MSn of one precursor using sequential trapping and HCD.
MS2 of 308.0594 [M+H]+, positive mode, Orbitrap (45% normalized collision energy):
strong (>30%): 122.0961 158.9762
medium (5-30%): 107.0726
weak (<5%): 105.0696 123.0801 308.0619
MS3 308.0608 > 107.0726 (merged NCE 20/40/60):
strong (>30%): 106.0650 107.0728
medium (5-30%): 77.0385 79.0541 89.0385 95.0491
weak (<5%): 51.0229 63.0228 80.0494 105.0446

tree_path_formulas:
C16H16Cl2NO+ -(C9H7Cl2O)-> C7H9N+
- So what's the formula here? C16H15Cl2NO
- Molecular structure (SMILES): c1cc(C)cc(NC(=O)Cc2c(Cl)cccc2Cl)c1C
